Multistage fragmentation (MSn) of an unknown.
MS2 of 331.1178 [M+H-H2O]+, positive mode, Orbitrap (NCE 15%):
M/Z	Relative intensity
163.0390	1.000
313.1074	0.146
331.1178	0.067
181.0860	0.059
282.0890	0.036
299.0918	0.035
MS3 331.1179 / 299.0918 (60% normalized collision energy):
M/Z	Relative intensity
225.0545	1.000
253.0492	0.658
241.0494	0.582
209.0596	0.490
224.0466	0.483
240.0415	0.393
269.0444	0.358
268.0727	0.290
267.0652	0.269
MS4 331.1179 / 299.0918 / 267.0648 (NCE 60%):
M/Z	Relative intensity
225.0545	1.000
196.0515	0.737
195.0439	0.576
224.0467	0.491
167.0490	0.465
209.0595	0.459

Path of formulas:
C18H19O6+, minus CH4O gives C17H15O5+, minus CH4O gives C16H11O4+
Formula	C18H20O7
Smiles	c1(OC)cc(C(O)c2cc3c(cc2CO)OCO3)cc(OC)c1OC
